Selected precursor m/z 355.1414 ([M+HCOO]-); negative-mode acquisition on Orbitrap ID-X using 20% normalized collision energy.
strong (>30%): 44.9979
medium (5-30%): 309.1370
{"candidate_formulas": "C8H20FN8O2P (+0.4 ppm), C17H18N4O2 (+0.7 ppm), C9H19F5N4O2 (+1.2 ppm), C12H21F3N4S (-2.3 ppm), C12H18F4N4O (+4.9 ppm); 16 CHNOPSFCl formulas within 5 ppm", "formula": "C17H18N4O2", "fragments": "309.1370 C17H17N4O2-", "smiles": "Cc1cc2cc(CNC(=O)c3cnn4c3OCCC4)ccc2[nH]1"}
